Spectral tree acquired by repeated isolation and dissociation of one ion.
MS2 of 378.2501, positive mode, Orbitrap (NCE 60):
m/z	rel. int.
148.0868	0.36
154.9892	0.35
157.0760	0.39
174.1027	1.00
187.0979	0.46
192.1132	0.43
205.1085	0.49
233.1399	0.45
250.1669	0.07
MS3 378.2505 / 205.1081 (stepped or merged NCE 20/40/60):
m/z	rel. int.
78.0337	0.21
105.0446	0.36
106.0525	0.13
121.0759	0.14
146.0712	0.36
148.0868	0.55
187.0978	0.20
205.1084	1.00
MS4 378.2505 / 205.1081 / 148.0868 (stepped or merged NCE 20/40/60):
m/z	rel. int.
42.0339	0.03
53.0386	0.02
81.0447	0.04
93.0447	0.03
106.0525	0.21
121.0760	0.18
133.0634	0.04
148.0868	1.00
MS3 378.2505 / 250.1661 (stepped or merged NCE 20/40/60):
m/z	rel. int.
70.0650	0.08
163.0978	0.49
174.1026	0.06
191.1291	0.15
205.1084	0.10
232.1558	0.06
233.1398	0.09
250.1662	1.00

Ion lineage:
C19H32N5O3+, minus C9H19NO2 gives C10H13N4O+, minus C2H3NO gives C8H10N3+
C19H32N5O3+, minus C7H12O2 gives C12H20N5O+
1. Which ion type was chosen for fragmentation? [M+H]+
2. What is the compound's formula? C19H31N5O3
3. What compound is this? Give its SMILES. CNC(=O)c1nc(C)c(C)c(N2CCC(NCC3(OC)CCOCC3)C2)n1
4. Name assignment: 4-[(3R)-3-{[(4-methoxyoxan-4-yl)methyl]amino}pyrrolidin-1-yl]-N,5,6-trimethylpyrimidine-2-carboxamide
